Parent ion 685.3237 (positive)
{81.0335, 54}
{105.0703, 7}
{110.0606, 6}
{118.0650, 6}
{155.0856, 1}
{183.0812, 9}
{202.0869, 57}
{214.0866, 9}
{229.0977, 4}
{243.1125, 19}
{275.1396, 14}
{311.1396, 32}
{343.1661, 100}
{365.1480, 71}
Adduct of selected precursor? [2M+H]+
Based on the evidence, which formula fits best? C19H22N2O4
Annotated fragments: 343.1661 C19H23N2O4+; 202.0869 C12H12NO2+; 81.0335 C5H5O+
Any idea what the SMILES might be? COCc1ccccc1CNC(=O)C1CC(=O)N(Cc2ccco2)C1
MS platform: Bruker timsTOF Pro 2
Collision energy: stepped 20/40/60 eV
Collision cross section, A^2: 258.2
